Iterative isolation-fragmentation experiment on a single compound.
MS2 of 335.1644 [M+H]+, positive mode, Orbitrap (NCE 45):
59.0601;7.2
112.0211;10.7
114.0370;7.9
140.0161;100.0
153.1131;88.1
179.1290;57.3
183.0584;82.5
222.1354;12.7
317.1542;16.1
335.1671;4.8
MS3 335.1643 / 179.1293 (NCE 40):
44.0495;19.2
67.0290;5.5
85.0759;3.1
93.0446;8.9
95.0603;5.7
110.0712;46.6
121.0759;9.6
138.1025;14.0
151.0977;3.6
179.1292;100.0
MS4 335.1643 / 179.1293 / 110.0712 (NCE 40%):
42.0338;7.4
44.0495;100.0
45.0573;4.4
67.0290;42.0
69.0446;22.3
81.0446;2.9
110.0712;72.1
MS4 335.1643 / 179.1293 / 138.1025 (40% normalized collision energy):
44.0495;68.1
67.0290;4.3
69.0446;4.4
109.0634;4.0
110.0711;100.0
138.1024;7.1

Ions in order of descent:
C15H23N6OS+, minus C6H8N2OS gives C9H15N4+, minus C4H7N gives C5H8N3+
C15H23N6OS+, minus C6H8N2OS gives C9H15N4+, minus C2H3N gives C7H12N3+
Formula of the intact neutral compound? C15H22N6OS. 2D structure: CCNc1cc(NCCNC(=O)c2sc(C)nc2C)nc(C)n1.
